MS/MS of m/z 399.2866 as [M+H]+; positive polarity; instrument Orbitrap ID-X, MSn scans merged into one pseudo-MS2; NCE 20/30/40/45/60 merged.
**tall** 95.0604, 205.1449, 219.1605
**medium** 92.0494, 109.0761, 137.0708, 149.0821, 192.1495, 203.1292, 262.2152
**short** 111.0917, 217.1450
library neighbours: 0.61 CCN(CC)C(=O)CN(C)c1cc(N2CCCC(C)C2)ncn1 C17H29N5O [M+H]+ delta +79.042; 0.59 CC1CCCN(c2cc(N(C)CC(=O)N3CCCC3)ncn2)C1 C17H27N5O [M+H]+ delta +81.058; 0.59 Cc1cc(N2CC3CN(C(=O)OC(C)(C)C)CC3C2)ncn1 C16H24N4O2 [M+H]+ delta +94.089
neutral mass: 398.2794
formula: C22H34N6O
fragments: 219.1605 C12H19N4+; 205.1449 C11H17N4+; 203.1292 C11H15N4+; 192.1495 C11H18N3+; 137.0708 C7H9N2O+; 109.0761 C6H9N2+; 95.0604 C5H7N2+; 92.0494 C6H6N+
smiles: C1CCCN(c2nc(C)cc(CN(CC(C)C)C(=O)c3cn(C)nc3CC)n2)C1
